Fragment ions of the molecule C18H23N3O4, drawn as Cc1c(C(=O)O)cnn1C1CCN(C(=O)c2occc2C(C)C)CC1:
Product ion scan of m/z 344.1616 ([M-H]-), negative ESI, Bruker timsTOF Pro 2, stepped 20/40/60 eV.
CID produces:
       m/e   Relative
   344.162       1000
   300.173        731
    81.046        192
   109.066         73
   152.071         26
CCS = 201.0
